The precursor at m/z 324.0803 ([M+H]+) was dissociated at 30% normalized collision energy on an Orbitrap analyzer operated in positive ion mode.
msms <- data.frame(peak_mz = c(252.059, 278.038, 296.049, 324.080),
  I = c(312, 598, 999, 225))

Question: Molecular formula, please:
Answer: C17H13N3O2S
Question: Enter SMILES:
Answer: CCOC(=O)c1sc2nccc3c2c1N=CN3c1ccccc1
